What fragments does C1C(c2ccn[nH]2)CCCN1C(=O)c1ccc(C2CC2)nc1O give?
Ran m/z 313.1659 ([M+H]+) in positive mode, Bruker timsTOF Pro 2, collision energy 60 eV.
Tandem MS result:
s, above 30% of base peak: 77.0386,79.0542,106.0657 [C7H8N+],162.0557 [C9H8NO2+] | m, 5-30%: 70.0651 [C4H8N+],78.0339 [C5H4N+],81.0450 [C4H5N2+],83.0606 [C4H7N2+],89.0388,91.0542,99.0917,116.0498 [C8H6N+],123.0924 [C7H11N2+],134.0607 [C8H8NO+],152.1187 [C8H14N3+]
Ion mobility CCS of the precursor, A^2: 174.2
